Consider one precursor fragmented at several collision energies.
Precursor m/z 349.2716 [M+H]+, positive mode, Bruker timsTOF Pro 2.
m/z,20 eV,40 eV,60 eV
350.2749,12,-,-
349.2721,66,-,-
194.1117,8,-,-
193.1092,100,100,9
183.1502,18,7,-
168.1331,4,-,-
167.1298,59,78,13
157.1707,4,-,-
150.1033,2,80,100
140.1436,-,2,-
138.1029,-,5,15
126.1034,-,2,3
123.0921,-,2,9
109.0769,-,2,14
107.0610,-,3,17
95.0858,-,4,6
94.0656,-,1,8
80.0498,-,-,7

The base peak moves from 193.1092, C9H13N4O+, at the lowest energy to 150.1033, C8H12N3+, at the highest.
{"formula": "C18H32N6O", "smiles": "Cc1cc(CNC(=O)NC2CCC(CN(C)C)CC2)nc(N(C)C)n1", "name": "1-{[2-(dimethylamino)-6-methylpyrimidin-4-yl]methyl}-3-{4-[(dimethylamino)methyl]cyclohexyl}urea"}
